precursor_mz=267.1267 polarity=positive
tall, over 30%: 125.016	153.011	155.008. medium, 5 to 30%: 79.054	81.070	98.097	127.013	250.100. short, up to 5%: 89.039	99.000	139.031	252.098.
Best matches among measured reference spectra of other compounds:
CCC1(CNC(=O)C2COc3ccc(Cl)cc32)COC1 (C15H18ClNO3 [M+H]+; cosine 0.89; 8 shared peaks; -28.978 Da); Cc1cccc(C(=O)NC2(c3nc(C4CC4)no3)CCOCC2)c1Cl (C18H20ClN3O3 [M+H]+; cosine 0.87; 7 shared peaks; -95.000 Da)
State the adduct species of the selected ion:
[M+H]+
Candidate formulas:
C14H19ClN2O (+3.1 ppm), C13H19N2O2P (+3.8 ppm), C7H16ClFN8 (+8.9 ppm); 18 CHNOPSFCl formulas within 10 ppm
Write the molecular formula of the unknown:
C14H19ClN2O
Key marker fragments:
125.016 = chlorobenzyl
Top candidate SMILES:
Cc1cc(C(=O)N2CCCCC2CN)ccc1Cl
Instrument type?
Bruker timsTOF Pro 2
CE:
40 eV
CCS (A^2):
166.9
